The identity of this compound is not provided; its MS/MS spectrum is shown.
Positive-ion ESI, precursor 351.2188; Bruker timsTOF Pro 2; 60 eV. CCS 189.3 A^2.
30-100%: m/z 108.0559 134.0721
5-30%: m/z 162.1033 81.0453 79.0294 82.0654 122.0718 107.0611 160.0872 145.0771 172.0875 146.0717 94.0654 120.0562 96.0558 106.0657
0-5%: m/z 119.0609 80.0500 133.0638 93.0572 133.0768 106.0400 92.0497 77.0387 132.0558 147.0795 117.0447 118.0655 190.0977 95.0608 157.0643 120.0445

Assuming [M+H]+, what neutral mass results? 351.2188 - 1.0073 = 350.2115 Da.
Formula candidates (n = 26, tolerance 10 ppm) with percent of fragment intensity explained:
C18H27FN4O2 -0.8 ppm, 100%
C21H26N4O +2.5 ppm, 100%
C11H24F2N10O +3.6 ppm, 63%
C14H23FN10 +6.9 ppm, 100%
C18H30N4OS -7.2 ppm, 100%
The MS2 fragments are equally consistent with C21H26N4O and with C14H23FN10; C21H26N4O is the formula (+2.5 ppm, RDBE 11).
Reading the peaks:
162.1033 C9H12N3+, loss of C12H15NO
134.0721 C7H8N3+, loss of C14H19NO
108.0559 C5H6N3+, loss of C16H21NO
81.0453 C4H5N2+, loss of C17H22N2O
79.0294 C4H3N2+, loss of C17H24N2O
Which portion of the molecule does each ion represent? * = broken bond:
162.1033 *C1CCN(c2cnccn2)CC1
81.0453 *c1cnccn1
79.0294 *c1cnccn1
Answer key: N-(cyclobutylmethyl)-N-phenyl-1-(pyrazin-2-yl)piperidine-4-carboxamide (C21H26N4O); SMILES O=C(C1CCN(c2cnccn2)CC1)N(CC1CCC1)c1ccccc1
